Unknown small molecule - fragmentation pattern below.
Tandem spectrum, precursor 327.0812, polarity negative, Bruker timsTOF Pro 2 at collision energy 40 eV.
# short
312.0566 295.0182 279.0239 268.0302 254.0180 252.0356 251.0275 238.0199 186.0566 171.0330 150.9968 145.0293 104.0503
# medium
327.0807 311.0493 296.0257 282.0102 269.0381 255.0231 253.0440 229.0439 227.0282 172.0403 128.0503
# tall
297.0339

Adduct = [M-H]-
Formula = C17H16N2O3S
Smiles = c1(OC)cc(C=C(C)c2nc3sccc3c(=O)[nH]2)cc(OC)c1
